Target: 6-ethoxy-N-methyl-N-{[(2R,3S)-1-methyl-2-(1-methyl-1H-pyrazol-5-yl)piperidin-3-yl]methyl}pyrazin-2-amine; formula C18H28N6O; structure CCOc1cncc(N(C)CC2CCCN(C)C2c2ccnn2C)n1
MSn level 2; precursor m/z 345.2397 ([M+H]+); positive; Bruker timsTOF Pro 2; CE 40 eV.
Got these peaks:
- 232.1451 (0.03) = C13H18N3O+
- 204.1138 (0.08) = C11H14N3O+
- 166.0982 (1.00) = C8H12N3O+
- 138.0669 (0.31) = C6H8N3O+
- 110.0974 (0.08) = C7H12N+
